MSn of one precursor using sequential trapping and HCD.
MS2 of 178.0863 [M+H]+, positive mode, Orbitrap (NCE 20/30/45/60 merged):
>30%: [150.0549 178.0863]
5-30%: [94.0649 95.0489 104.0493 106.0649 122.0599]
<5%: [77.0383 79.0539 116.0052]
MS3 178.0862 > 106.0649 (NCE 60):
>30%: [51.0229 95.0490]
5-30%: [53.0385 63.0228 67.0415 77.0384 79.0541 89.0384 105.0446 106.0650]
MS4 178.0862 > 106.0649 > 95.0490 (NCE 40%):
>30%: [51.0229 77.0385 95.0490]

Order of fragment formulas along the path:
C10H12NO2+ -(C3H4O2)-> C7H8N+
Q: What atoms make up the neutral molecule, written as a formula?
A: C10H11NO2
Q: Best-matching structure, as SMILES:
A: O=C(O)c1ccc2c(c1)CCCN2
